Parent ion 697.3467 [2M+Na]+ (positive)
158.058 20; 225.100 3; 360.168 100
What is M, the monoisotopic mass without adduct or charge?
337.1790
Which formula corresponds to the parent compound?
C20H23N3O2
Contained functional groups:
amide; benzene ring; pyridine; indole
Candidate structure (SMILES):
CCCn1cc(C(=O)NCc2c(C)cc(C)[nH]c2=O)c2ccccc21
MS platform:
Bruker timsTOF Pro 2
Collision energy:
20/40/60 eV combined
Collision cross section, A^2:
260.1
